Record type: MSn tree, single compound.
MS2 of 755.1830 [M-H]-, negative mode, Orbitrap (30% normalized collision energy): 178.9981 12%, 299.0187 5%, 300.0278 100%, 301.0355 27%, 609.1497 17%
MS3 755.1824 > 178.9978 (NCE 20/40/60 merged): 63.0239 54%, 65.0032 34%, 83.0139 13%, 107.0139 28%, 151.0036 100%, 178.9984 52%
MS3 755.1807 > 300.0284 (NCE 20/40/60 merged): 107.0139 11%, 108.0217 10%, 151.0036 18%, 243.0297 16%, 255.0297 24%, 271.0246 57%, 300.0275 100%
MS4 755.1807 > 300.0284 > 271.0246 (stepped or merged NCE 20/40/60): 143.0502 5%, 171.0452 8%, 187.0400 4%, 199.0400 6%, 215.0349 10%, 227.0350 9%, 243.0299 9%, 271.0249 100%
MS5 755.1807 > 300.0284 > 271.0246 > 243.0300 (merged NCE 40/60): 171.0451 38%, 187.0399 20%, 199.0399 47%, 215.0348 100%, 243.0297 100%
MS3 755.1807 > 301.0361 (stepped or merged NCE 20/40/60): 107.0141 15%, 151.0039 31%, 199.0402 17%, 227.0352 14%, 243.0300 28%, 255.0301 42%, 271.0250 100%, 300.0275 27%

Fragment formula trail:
C36H35O18- -(C21H27O11)-> C15H8O7- -(CHO)-> C14H7O6- -(CO)-> C13H7O5-
C36H35O18- -(C21H26O11)-> C15H9O7-
{"formula": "C36H36O18", "name": "Quercetin 3-O-[2''-O-(6'''-O-p-coumaroyl)-b-D-glucopyranosyl]-a-L-rhamnopyranoside", "smiles": "CC1OC(Oc2c(-c3ccc(O)c(O)c3)oc3cc(O)cc(O)c3c2=O)C(OC2OC(COC(=O)C=Cc3ccc(O)cc3)C(O)C(O)C2O)C(O)C1O"}
